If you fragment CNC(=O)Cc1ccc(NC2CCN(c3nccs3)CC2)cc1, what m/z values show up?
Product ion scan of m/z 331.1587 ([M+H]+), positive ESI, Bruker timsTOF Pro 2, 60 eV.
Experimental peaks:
113.0176 999 C4H5N2S+
139.0334 218 C6H7N2S+
86.0070 164 C3H4NS+
112.0225 40 C5H6NS+
111.0022 38 C4H3N2S+
99.0147 33
167.0645 26 C8H11N2S+
125.0182 25 C5H5N2S+
95.0613 21 C5H7N2+
Collision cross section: 170.0
